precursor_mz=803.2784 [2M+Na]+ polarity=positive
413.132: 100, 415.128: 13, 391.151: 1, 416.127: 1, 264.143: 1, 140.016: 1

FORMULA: C20H26N2O2S2
SMILES: CC1(C)CC(NC(=O)c2cccs2)CC(C)(CNC(=O)c2cccs2)C1
INSTRUMENT: Bruker timsTOF Pro 2
COLLISION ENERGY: 60 eV
CCS: 278.2
